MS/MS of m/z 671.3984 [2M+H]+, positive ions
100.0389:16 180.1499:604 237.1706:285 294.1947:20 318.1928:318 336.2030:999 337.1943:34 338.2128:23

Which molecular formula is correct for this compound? C16H25N5O3
What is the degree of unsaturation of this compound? 7
SMILES: CC(=O)NCC(=O)NCC(=O)Nc1cc(CC2CCCCC2)n[nH]1
Instrument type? Bruker timsTOF Pro 2
Which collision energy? 40 eV
Collision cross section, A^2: 259.1
